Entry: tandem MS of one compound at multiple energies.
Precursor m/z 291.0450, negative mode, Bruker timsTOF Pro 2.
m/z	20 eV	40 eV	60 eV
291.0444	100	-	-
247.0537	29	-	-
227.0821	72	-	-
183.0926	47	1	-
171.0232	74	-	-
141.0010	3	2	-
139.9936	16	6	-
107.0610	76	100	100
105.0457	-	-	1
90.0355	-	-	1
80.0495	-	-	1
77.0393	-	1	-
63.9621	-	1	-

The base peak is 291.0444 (C13H11N2O4S-) when the collision energy is low and 107.0610 (C6H7N2-) when it is high.
{"adduct": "[M-H]-", "formula": "C13H12N2O4S", "smiles": "Cc1cccnc1NS(=O)(=O)c1cccc(C(=O)O)c1"}
